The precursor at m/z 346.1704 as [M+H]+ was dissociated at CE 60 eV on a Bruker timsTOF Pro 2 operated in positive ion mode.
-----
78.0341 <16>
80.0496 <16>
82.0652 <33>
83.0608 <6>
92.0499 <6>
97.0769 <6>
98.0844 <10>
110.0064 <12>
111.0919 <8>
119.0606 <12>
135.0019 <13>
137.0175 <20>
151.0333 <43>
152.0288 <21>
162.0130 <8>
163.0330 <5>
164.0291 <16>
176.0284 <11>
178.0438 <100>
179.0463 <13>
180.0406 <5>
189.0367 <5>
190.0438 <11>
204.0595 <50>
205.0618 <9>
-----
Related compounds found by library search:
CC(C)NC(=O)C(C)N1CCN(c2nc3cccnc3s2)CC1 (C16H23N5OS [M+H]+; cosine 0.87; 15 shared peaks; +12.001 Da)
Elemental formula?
C17H23N5OS
Formula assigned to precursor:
C17H24N5OS+
Peak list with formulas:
204.0595 C10H10N3S+; 178.0438 C8H8N3S+; 82.0652 C5H8N+
Report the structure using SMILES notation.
O=C(CN1CCN(c2nc3cccnc3s2)CC1)NCC1CCC1
